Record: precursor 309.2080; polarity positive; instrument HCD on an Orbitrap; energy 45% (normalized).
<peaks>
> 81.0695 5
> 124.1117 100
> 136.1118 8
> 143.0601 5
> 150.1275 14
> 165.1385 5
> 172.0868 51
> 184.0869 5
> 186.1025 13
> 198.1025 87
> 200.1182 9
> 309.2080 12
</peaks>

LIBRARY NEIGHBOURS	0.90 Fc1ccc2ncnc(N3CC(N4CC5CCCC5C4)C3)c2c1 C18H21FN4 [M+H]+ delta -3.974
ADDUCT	[M+H]+
NEUTRAL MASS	308.2001
FORMULA	C19H24N4
FRAGMENTS	200.1182 C12H14N3+; 198.1025 C12H12N3+; 186.1025 C11H12N3+; 184.0869 C11H10N3+; 172.0868 C10H10N3+; 150.1275 C10H16N+; 136.1118 C9H14N+; 124.1117 C8H14N+
SMILES	Cc1nnc(N2CC(N3CC4CCCC4C3)C2)c2ccccc12
NAME	1-methyl-4-(3-{octahydrocyclopenta[c]pyrrol-2-yl}azetidin-1-yl)phthalazine
